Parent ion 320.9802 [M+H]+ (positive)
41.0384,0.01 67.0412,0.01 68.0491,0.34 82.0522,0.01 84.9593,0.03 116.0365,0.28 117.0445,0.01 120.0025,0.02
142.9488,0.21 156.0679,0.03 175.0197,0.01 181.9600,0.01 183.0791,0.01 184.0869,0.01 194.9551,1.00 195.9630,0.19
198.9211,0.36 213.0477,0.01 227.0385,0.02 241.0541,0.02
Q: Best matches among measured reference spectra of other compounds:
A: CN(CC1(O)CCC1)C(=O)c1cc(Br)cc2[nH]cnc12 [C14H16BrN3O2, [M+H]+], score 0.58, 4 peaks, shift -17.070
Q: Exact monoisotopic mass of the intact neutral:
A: 319.9731
Q: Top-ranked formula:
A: C12H9BrN4S
Q: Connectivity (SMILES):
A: Brc1ccc(-c2nn3c(C4CC4)nnc3s2)cc1
Q: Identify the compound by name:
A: 6-(4-bromophenyl)-3-cyclopropyl[1,2,4]triazolo[3,4-b][1,3,4]thiadiazole
Q: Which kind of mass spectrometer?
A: Orbitrap ID-X
Q: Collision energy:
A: NCE 60
